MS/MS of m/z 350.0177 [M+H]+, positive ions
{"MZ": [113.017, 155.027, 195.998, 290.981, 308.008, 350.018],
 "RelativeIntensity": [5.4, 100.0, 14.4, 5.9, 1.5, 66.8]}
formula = C15H12ClN3OS2
precursor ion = C15H13ClN3OS2+
smiles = CC(=O)Nc1nc(CSc2ccnc3cc(Cl)ccc23)cs1
instrument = Orbitrap ID-X
collision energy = 20% (normalized)
